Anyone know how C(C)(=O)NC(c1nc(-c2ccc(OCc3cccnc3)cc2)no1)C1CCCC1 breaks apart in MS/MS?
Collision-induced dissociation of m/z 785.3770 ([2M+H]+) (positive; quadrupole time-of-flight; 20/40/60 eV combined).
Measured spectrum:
(93.058,41) [C6H7N+]
(98.096,140) [C6H12N+]
(140.107,563) [C8H14NO+]
(168.102,72)
(226.098,709) [C13H12N3O+]
(351.183,31) [C20H23N4O2+]
(393.193,1000) [C22H25N4O3+]
